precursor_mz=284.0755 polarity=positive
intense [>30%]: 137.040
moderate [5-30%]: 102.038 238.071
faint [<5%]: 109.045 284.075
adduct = [M+H]+
formula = C13H14FNO3S
smiles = Cc1ccc(C(=O)NC2(C(=O)O)CCSC2)cc1F
name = 3-(3-fluoro-4-methylbenzamido)thiolane-3-carboxylic acid
instrument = Bruker timsTOF Pro 2
collision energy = 20 eV
ccs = 159.4
